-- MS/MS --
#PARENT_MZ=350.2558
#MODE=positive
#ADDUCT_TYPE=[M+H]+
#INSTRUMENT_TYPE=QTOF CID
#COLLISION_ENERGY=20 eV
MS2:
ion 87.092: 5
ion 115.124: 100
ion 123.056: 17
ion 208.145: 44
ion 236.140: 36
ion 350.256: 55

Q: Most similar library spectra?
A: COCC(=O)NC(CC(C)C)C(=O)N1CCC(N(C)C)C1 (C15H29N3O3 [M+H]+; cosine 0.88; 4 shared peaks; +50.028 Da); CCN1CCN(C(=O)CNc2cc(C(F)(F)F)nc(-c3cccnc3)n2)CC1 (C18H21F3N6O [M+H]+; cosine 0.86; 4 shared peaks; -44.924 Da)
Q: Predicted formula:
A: C18H31N5O2
Q: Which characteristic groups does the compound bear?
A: amide, tertiary amine, pyrrolidine, pyrazole
Q: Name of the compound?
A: N-[(2S)-1-[3-(dimethylamino)pyrrolidin-1-yl]-4-methyl-1-oxopentan-2-yl]-1-ethyl-1H-pyrazole-4-carboxamide
Q: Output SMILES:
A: CCn1cc(C(=O)NC(CC(C)C)C(=O)N2CCC(N(C)C)C2)cn1
